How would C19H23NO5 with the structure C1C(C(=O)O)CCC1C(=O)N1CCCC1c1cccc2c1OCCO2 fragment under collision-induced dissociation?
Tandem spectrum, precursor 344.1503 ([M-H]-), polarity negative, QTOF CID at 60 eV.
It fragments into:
+++ >30%: 135.045,149.061,138.056,112.078,161.061
++ 5-30%: 202.089,176.071,148.052,178.086,174.056,201.078,202.084,109.030,200.071,92.028,134.037,175.073,150.056,147.047,110.062
